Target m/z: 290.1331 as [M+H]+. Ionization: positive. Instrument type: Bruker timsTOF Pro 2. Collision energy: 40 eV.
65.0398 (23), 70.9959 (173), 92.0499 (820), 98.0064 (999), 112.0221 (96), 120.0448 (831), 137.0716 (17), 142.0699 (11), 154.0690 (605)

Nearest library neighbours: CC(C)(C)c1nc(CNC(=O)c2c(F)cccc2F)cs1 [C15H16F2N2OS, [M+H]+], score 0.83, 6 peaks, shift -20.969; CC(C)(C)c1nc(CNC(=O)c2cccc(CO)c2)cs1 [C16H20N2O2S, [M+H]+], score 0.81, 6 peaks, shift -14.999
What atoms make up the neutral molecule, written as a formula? C15H19N3OS
Best-matching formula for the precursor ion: C15H20N3OS+
Assign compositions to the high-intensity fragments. 120.0448 C7H6NO+; 98.0064 C4H4NS+; 92.0499 C6H6N+
Best-matching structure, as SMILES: Cc1ccc(C(=O)NCc2csc(C(C)(C)C)n2)cn1
